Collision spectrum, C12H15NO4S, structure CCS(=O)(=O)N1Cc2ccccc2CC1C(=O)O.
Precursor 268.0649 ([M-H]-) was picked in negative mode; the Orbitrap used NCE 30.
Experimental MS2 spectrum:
176.0713	100	C10H10NO2-
93.0012	83	C2H5O2S-
64.9698	3	HO2S-
63.9620	25	O2S-
